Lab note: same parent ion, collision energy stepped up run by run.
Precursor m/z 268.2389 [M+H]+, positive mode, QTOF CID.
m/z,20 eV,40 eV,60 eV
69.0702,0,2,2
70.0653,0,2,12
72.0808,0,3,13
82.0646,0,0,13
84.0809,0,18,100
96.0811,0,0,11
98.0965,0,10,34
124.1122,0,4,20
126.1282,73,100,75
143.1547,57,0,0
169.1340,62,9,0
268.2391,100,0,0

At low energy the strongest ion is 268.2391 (C15H30N3O+), but at high energy 84.0809 (C5H10N+) outgrows it.
FRAGMENTS	169.1340 C9H17N2O+, 143.1547 C8H19N2+, 126.1282 C8H16N+, 124.1122 C8H14N+, 98.0965 C6H12N+, 96.0811 C6H10N+, 84.0809 C5H10N+, 82.0646 C5H8N+
FORMULA	C15H29N3O
SMILES	C=CCC(CC)NC(=O)NC1CCN(CCC)CC1
NAME	3-(hex-5-en-3-yl)-1-(1-propylpiperidin-4-yl)urea
